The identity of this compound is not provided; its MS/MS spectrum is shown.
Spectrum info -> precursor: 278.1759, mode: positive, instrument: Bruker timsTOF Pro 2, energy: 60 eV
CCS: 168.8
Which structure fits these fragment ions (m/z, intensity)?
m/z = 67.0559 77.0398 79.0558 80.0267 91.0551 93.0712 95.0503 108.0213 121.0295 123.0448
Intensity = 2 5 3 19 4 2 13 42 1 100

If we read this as [M+H]+, the neutral should be 278.1759 - 1.0073 = 277.1686 Da.
How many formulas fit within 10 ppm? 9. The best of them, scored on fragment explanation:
C9H23N7OS +0.5 ppm, 96%
C13H24FNO4 -1.1 ppm, 100%
C16H23NO3 +3.0 ppm, 100%
Coverage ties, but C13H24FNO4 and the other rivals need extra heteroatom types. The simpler C16H23NO3 is right (+3.0 ppm; RDBE 6).
Interpretation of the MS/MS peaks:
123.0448 C7H7O2+, loss of C9H17NO
108.0213 C6H4O2+, loss of C10H20NO
95.0503 C6H7O+, loss of C10H17NO2
91.0551 C7H7+, loss of C9H17NO3
80.0267 C5H4O+, loss of C11H20NO2
77.0398 C6H5+, loss of C10H19NO3
Parts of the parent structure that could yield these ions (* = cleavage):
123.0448 *C(=O)c1ccoc1CC
108.0213 *Cc1occc1C(*)=O
95.0503 *c1ccoc1CC
80.0267 *Cc1occc1*
Verdict: CCc1occc1C(=O)N1CCC(C2CCOCC2)C1 (formula C16H23NO3).
Isomers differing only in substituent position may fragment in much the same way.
